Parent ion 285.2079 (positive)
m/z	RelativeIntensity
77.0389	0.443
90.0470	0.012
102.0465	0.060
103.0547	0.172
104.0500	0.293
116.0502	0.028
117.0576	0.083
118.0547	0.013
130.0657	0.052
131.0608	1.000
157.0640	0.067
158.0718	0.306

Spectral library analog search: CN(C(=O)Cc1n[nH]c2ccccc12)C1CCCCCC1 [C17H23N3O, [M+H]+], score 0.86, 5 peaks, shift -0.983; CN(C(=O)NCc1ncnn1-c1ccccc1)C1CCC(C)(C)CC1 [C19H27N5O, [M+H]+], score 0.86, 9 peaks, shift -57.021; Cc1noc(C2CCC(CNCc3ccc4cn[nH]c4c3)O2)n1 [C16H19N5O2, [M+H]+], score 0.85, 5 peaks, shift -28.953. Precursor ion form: [M+H]+. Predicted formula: C17H24N4. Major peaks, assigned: 158.0718 C9H8N3+; 157.0640 C9H7N3+; 130.0657 C9H8N+; 117.0576 C8H7N+; 104.0500 C7H6N+; 103.0547 C8H7+; 102.0465 C8H6+; 77.0389 C6H5+. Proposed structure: C1CCCCCCC1NC(c1ccccc1)c1nnc[nH]1. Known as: N-[phenyl(4H-1,2,4-triazol-3-yl)methyl]cyclooctanamine. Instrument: Bruker timsTOF Pro 2. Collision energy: 60 eV. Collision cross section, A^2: 171.7.
